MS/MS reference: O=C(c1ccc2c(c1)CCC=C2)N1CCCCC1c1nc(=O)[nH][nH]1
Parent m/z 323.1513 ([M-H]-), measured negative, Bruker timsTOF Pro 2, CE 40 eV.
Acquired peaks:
Mz: 94.0661; height: 7; label: C6H8N- / Mz: 138.0662; height: 5; label: C6H8N3O- / Mz: 150.0675; height: 100; label: C7H8N3O- / Mz: 165.0781; height: 5; label: C7H9N4O- / Mz: 167.0943; height: 43; label: C7H11N4O- / Mz: 172.0767; height: 58; label: C11H10NO- / Mz: 267.1505; height: 9 / Mz: 323.1517; height: 56; label: C18H19N4O2-
Collision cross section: 194.8
